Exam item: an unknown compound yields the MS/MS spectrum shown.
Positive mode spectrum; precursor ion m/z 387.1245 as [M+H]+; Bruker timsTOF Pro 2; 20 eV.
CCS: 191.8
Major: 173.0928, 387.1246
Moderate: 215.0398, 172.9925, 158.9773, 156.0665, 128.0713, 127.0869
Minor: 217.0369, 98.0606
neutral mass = 386.1164
precursor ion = C18H25Cl2N2O3+
fragments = 215.0398 C11H13Cl2+, 173.0928 C7H13N2O3+, 156.0665 C7H10NO3+
formula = C18H24Cl2N2O3
rdbe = 7
groups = carboxylic acid; amide; secondary amine; benzene ring; piperidine; aryl chloride
name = 5-{[3-(3,4-dichlorophenyl)pentan-3-yl]carbamoyl}piperidine-2-carboxylic acid
smiles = CCC(CC)(NC(=O)C1CCC(C(=O)O)NC1)c1ccc(Cl)c(Cl)c1
